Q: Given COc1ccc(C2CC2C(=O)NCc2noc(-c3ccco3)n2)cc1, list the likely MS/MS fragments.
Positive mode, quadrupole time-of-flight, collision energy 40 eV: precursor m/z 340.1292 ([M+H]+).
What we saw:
over 30%	147.0801 [C10H11O+],121.0653 [C8H9O+],91.0549 [C7H7+]
5 to 30%	163.1124,135.0785,117.0687 [C9H9+],95.0135
CCS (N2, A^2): 178.7
